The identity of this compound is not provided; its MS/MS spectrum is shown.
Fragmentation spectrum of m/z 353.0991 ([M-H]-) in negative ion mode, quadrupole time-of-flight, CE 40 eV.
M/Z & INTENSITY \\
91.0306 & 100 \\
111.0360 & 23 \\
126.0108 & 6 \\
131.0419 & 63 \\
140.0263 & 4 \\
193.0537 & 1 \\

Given [M-H]-, one obtains M = 353.0991 + 1.0073 = 354.1064 Da.
Formula: C16H17ClF2N4O, +1.4 ppm, RDBE 9 (one of 108 candidates at 10 ppm).
Annotated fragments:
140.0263 C5H3FN3O-, loss of C11H13ClFN
131.0419 C5H5F2N2-, loss of C11H11ClN2O
111.0360 C5H4FN2-, loss of C11H12ClFN2O
91.0306 C5H3N2-, loss of C11H13ClF2N2O
Compound: Cn1cc(C(=O)NC2CCN(c3ccc(Cl)cc3)C2)c(C(F)F)n1; Formula: C16H17ClF2N4O
